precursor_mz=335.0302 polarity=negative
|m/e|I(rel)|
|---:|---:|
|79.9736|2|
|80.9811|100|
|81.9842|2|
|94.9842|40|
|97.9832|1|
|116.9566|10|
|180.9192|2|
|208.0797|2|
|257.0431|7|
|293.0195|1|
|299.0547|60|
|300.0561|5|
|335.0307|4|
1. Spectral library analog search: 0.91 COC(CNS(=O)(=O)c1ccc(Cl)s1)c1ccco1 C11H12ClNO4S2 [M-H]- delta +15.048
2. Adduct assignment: [M-H]-
3. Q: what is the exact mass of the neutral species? 336.0369
4. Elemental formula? C12H17ClN2O3S2
5. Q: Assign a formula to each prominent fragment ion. 299.0547 C12H15N2O3S2-, 257.0431 C10H13N2O2S2-, 116.9566 C4H2ClS-, 80.9811 C4HS-
6. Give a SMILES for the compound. CC(=O)N1CCC(CNS(=O)(=O)c2ccc(Cl)s2)CC1
7. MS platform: Bruker timsTOF Pro 2
8. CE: 40 eV
9. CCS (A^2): 177.2
